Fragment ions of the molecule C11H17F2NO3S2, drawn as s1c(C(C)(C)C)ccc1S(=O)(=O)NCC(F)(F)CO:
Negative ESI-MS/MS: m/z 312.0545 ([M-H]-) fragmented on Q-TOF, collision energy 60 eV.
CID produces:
77.966 13 NO2S-
82.999 2
123.027 3
139.059 100 C8H11S-
202.001 2 C7H8NO2S2-
218.032 3
Collision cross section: 169.3
